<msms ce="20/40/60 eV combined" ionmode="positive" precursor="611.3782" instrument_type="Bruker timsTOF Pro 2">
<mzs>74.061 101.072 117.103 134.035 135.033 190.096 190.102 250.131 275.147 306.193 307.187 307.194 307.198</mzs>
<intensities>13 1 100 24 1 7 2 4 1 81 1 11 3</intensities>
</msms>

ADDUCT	[2M+H]+
FORMULA	C15H23N5O2
SMILES	CNC(=O)CCN(C)C(=O)Nc1cc(C#N)cn1C(C)(C)C
